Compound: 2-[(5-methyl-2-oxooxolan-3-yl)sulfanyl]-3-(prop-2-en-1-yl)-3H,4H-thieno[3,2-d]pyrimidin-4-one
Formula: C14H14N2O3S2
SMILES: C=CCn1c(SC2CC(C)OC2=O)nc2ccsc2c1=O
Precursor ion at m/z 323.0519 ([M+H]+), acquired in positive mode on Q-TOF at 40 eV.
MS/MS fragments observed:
large [30-100%] at m/z 167.9579 [C6H2NOS2+] / 178.0326 / 184.9845 [C6H5N2OS2+] / 191.0289 [C9H7N2OS+] / 208.9840 [C8H5N2OS2+] / 225.0153 [C9H9N2OS2+] / 237.0159 [C10H9N2OS2+].
medium [5-30%] at m/z 148.0220 / 150.9970 [C6H3N2OS+] / 152.0171 / 164.0171 / 205.0432.
Collision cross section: 167.2
